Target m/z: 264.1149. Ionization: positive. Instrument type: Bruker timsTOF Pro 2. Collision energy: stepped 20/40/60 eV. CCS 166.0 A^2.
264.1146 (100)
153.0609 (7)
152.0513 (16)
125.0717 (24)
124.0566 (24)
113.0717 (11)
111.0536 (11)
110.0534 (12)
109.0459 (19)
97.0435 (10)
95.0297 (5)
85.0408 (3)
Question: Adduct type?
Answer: [M+H]+
Question: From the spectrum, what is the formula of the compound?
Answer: C13H14FN3O2
Question: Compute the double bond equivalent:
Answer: 8
Question: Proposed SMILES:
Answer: CCn1cc(OCC(=O)Nc2cccc(F)c2)cn1
